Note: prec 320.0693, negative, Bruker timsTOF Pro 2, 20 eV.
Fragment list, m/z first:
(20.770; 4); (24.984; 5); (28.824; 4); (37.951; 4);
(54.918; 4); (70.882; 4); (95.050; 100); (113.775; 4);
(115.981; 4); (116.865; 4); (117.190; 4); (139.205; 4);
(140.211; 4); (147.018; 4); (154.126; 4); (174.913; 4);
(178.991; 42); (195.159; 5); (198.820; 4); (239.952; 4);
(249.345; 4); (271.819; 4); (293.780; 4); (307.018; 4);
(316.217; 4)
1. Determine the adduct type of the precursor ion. [M-H]-
2. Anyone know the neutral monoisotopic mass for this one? 321.0768
3. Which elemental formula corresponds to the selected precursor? C16H15ClNO4-
4. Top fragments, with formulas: 178.991 C9H4ClO2-; 95.050 C6H7O-
5. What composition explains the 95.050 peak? C6H7O-
6. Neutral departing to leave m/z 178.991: C7H11NO2
7. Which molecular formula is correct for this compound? C16H16ClNO4
8. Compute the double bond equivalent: 9
9. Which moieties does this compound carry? amide, alcohol, benzene ring, aryl chloride
10. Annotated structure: O=C(NCC1CCCC1O)c1cc(=O)c2cc(Cl)ccc2o1
